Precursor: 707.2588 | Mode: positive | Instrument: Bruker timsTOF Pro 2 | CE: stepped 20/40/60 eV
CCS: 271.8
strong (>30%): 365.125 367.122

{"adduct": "[2M+Na]+", "formula": "C16H23ClN2O4", "precursor_ion": "C32H46Cl2N4NaO8+"}
